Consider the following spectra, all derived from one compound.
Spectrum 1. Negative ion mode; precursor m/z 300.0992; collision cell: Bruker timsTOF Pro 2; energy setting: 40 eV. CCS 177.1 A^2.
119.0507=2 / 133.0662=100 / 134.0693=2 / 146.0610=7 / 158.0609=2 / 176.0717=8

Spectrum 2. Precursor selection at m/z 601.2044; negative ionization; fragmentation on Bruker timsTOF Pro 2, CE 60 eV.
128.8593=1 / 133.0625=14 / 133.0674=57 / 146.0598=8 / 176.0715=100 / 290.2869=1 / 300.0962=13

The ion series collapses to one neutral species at 301.1065 from 300.0992 as [M-H]-; 301.1058 from 601.2044 as [2M-H]-.
1. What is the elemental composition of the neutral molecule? C15H15N3O4
2. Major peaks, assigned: from the [2M-H]- precursor, 176.0715 C10H10NO2-; 146.0598 C9H8NO-; 133.0674 C9H9O-
3. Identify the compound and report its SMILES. O=C(O)Cn1ccc(NC(=O)C2COc3ccccc3C2)n1
